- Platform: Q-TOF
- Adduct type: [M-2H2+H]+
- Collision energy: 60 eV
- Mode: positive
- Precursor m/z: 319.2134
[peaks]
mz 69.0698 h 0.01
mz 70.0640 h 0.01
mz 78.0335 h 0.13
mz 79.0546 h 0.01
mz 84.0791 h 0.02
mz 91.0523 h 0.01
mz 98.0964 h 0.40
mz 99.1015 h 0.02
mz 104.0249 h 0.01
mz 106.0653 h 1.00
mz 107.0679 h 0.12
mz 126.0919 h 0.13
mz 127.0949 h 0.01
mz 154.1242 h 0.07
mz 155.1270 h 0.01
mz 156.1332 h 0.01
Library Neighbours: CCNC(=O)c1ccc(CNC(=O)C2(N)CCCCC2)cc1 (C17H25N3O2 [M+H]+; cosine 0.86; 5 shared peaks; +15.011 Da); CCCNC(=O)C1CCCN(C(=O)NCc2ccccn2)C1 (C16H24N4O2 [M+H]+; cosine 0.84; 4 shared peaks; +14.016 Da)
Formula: C17H30N4O2
Fragments: 154.1242 C9H16NO+, 126.0919 C7H12NO+, 106.0653 C7H8N+, 98.0964 C6H12N+, 78.0335 C5H4N+
Smiles: CCn1cc(C2OCCC2CNC(C)C(=O)NCC(C)C)cn1
Name: 2-({[2-(1-ethyl-1H-pyrazol-4-yl)oxolan-3-yl]methyl}amino)-N-(2-methylpropyl)propanamide
